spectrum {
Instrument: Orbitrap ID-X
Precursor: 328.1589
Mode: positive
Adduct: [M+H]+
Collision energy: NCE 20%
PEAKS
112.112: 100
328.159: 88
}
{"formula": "C17H21N5S", "smiles": "c1ccc(-c2nnc3sc(CCN4CCCCCC4)nn23)cc1"}
